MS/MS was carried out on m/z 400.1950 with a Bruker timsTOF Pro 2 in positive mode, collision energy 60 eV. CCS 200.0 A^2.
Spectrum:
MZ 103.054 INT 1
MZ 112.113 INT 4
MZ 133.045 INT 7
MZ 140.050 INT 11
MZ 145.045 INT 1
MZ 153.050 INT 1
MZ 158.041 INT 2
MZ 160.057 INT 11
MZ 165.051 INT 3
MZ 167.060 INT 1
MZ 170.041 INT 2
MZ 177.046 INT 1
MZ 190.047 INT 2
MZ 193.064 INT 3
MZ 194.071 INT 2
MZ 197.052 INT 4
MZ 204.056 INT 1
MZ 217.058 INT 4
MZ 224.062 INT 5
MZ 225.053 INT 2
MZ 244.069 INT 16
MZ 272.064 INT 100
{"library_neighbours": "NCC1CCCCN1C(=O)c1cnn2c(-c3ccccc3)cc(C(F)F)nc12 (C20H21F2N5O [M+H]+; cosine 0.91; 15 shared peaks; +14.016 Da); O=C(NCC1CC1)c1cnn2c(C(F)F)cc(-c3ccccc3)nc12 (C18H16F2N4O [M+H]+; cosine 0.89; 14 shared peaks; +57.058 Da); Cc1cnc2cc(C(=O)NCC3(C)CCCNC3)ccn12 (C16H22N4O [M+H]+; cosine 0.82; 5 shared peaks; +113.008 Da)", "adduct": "[M+H]+", "candidate_formulas": "C21H23F2N5O (+1.6 ppm), C19H33Cl2F2NO (-7.5 ppm), C17H34ClNO5S (+7.8 ppm), C20H31ClFN3S (-8.5 ppm); 78 CHNOPSFCl formulas within 10 ppm", "formula": "C21H23F2N5O", "fragments": "272.064 C14H8F2N3O+, 244.069 C13H8F2N3+, 224.062 C13H7FN3+, 112.113 C7H14N+", "smiles": "C(CNC(=O)c1cnn2c(C(F)F)cc(-c3ccccc3)nc12)C1CCNCC1", "name": "7-(difluoromethyl)-5-phenyl-N-[2-(piperidin-4-yl)ethyl]pyrazolo[1,5-a]pyrimidine-3-carboxamide"}
